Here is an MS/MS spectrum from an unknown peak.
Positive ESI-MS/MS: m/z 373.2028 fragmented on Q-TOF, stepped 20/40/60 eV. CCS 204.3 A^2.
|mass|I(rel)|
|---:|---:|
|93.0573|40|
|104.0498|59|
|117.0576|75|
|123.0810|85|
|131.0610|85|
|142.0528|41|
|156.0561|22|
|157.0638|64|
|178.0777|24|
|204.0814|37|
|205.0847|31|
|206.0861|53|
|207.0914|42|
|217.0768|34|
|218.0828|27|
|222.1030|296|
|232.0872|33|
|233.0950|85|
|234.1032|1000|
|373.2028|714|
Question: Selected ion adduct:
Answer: [M+H]+
Question: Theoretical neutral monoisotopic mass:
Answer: 372.1950
Question: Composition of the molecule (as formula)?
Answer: C23H24N4O
Question: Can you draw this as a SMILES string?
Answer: c1(-c2nn(-c3ccccc3)cc2CNC(=O)C=C2CCCCC2)ccncc1
Question: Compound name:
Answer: 2-cyclohexylidene-N-{[1-phenyl-3-(pyridin-4-yl)-1H-pyrazol-4-yl]methyl}acetamide
